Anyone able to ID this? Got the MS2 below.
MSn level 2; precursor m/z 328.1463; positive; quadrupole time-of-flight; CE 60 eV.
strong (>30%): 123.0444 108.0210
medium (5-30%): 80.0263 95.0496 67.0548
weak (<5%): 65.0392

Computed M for [M+H]+: 328.1463 - 1.0073 = 327.1390
41 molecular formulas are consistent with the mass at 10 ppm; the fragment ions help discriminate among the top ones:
C20H22ClNO +0.1 ppm, 100%
C18H18FN3O2 +2.2 ppm, 100%
C10H17N9O4 -4.1 ppm, 100%
C21H17N3O +5.7 ppm, 100%
Although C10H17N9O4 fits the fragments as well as C18H18FN3O2 does, the formula is C18H18FN3O2 (+2.2 ppm, RDBE 11).
What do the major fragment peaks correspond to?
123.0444 C7H7O2+, loss of C11H12FN3
95.0496 C6H7O+, loss of C12H12FN3O
67.0548 C5H7+, loss of C13H12FN3O2
Substructure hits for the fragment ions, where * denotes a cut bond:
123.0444 *C(=O)c1ccoc1CC
95.0496 *c1ccoc1CC
Correct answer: CCc1occc1C(=O)N1CCN(c2cccc(F)c2C#N)CC1 with formula C18H18FN3O2
